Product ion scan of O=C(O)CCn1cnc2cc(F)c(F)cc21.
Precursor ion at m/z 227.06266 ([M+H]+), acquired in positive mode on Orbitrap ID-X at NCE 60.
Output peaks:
[43.01782, 8] C2H3O+
[45.03346, 16] C2H5O+
[55.01776, 6] C3H3O+
[73.02825, 13] C3H5O2+
[101.01965, 9]
[108.02432, 2]
[128.03055, 33]
[135.03530, 4] C7H4FN2+
[140.03063, 8]
[154.03369, 4] C7H4F2N2+
[155.04144, 100] C7H5F2N2+
[163.04151, 4]
[167.04158, 31] C8H5F2N2+
[181.05721, 3] C9H7F2N2+
